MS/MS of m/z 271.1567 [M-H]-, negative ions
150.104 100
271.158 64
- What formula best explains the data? C15H20N4O
- Can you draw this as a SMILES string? CCc1[nH]ccc1C(=O)N1CCCC(c2ccn[nH]2)C1
- MS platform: Bruker timsTOF Pro 2
- Energy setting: 20 eV
- CCS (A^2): 165.5
